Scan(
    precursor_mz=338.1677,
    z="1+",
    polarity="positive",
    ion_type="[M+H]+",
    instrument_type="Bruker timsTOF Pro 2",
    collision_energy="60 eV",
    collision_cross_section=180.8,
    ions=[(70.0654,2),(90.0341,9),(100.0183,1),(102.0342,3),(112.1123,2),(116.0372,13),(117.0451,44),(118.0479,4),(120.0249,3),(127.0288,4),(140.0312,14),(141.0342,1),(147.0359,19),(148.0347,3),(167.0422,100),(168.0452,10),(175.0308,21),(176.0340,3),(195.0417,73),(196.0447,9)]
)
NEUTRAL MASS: 337.1602
PRECURSOR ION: C17H22F2N3O2+
FRAGMENTS: 167.0422 C8H5F2N2+; 117.0451 C7H5N2+; 116.0372 C7H4N2+
FORMULA: C17H21F2N3O2
RDBE: 8
GROUPS: amide; methoxy; benzene ring; piperidine; imidazole
SMILES: COC1CCN(C(=O)c2ccc3[nH]c(C(F)F)nc3c2)CC1(C)C
